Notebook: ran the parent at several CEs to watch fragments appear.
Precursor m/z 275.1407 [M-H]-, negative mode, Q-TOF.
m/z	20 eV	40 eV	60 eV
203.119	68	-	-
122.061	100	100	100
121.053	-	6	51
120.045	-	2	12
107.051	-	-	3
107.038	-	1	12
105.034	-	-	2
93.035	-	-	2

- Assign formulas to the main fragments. 203.119 C12H15N2O-, 122.061 C7H8NO-, 121.053 C7H7NO-, 120.045 C7H6NO-, 107.038 C6H5NO-
- Formula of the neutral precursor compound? C15H20N2O3
- Proposed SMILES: Cc1ccc(O)c(NC(=O)C2(C3(O)CNC3)CCC2)c1
